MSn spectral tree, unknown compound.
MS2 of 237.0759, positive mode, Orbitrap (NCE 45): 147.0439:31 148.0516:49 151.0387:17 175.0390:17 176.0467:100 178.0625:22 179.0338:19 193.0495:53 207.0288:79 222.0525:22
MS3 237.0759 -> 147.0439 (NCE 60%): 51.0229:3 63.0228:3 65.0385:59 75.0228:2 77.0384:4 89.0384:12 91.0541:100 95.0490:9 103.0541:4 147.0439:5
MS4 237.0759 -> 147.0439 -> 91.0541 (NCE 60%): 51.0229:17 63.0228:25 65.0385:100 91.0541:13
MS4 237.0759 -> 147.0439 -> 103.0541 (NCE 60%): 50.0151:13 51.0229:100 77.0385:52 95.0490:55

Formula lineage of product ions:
C12H13O5+ -(C3H6O3)-> C9H7O2+ -(C2O2)-> C7H7+
C12H13O5+ -(C3H6O3)-> C9H7O2+ -(CO2)-> C8H7+
1. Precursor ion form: [M+H]+
2. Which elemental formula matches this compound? C12H12O5
3. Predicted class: Coumarins and derivatives
4. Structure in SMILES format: COc1cc2ccc(=O)oc2c(OC)c1OC
5. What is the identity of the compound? Dimethylfraxetin
6. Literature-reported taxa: Zanthoxylum ailanthoides, Zanthoxylum nitidum, Zanthoxylum integrifoliolum and 2 more
